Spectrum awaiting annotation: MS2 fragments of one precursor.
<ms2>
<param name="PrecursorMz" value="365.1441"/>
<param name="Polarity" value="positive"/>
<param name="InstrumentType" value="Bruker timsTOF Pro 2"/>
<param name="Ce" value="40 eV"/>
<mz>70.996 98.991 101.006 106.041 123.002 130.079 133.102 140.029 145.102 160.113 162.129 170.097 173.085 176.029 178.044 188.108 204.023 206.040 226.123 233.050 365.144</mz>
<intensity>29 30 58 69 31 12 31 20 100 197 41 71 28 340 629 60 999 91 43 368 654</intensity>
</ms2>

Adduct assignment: [M+H]+
Which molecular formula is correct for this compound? C20H20N4OS
Molecular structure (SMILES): Cc1cc(C)c2c(c1)CN(C(=O)c1sc(-c3ncccn3)nc1C)CC2
Compound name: 5,7-dimethyl-2-[4-methyl-2-(pyrimidin-2-yl)-1,3-thiazole-5-carbonyl]-1,2,3,4-tetrahydroisoquinoline
